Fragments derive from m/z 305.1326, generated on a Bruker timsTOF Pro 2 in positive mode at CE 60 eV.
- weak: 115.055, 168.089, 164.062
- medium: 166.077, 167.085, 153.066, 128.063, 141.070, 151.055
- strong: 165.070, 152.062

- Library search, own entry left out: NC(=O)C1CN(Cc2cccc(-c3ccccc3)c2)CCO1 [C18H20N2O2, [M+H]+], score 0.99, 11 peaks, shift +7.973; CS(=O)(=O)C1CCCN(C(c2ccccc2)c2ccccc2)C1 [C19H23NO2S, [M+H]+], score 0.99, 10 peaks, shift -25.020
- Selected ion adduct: [M+H]+
- Which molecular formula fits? C16H20N2O2S
- What's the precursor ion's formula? C16H21N2O2S+
- What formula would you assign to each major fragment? 167.085 C13H11+, 165.070 C13H9+, 152.062 C12H8+, 151.055 C12H7+
- Identify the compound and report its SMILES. CN(C)S(=O)(=O)N(C)Cc1cccc(-c2ccccc2)c1
- Compound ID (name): [({[1,1'-biphenyl]-3-yl}methyl)(methyl)sulfamoyl]dimethylamine
